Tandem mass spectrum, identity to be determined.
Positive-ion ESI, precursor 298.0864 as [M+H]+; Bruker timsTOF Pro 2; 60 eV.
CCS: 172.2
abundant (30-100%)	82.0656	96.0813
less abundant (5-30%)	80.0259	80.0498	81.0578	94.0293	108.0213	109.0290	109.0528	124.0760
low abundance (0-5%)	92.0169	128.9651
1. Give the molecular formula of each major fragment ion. 94.0293 C5H4NO+; 92.0169 C2H6NOS+
2. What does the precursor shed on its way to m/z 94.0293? C7H12N2O3S
3. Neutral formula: C12H15N3O4S
4. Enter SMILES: Cc1oc(S(=O)(=O)N(C)C)cc1-c1nc(C2CC2)no1
